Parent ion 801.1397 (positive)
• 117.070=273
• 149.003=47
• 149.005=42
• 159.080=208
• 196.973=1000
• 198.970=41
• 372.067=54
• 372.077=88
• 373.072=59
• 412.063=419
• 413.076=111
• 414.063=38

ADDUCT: [2M+Na]+
FORMULA: C19H19NO4S2
GROUPS: carboxylic acid; sulfonamide; benzene ring; thiophene
NAME: 4-(1-benzothiophene-3-sulfonamido)-5-phenylpentanoic acid
SMILES: c1ccc2scc(S(=O)(=O)NC(CCC(=O)O)Cc3ccccc3)c2c1
INSTRUMENT: Bruker timsTOF Pro 2
COLLISION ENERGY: 60 eV
CCS: 266.9
